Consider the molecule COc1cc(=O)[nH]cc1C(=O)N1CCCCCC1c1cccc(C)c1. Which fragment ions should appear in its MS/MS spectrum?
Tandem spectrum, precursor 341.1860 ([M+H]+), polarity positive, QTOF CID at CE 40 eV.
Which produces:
152.035  999 C7H6NO3+; 188.144  569 C13H18N+; 105.070  276 C8H9+; 154.051  198 C7H8NO3+; 341.187  171 C20H25N2O3+;
131.086  139 C10H11+; 138.019  73 C6H4NO3+; 119.086  60 C9H11+; 169.061  57 C7H9N2O3+; 136.040  55 C7H6NO2+;
125.024  47; 145.102  42 C11H13+; 137.036  40 C6H5N2O2+; 108.044  36 C6H6NO+; 126.055  31 C6H8NO2+;
124.039  30 C6H6NO2+; 143.086  25 C11H11+; 98.097  24 C6H12N+; 181.062  23 C8H9N2O3+
